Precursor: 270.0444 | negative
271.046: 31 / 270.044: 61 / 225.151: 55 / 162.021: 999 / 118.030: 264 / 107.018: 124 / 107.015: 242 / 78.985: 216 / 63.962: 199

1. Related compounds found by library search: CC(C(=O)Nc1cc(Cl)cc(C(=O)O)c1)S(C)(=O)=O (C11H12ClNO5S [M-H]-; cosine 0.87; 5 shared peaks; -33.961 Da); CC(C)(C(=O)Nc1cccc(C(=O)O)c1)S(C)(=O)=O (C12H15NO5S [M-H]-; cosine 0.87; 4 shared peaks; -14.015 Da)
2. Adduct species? [M-H]-
3. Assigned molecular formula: C11H13NO5S
4. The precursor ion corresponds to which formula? C11H12NO5S-
5. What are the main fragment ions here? 162.021 C8H4NO3-; 118.030 C7H4NO-; 107.018 C3H7O2S-; 78.985 CH3O2S-; 63.962 O2S-
6. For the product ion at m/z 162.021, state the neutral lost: C3H8O2S
7. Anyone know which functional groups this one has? carboxylic acid, amide, sulfone, benzene ring
8. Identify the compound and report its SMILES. CC(C(=O)Nc1cccc(C(=O)O)c1)S(C)(=O)=O
9. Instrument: Bruker timsTOF Pro 2
10. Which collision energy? 20/40/60 eV combined
11. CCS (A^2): 177.5
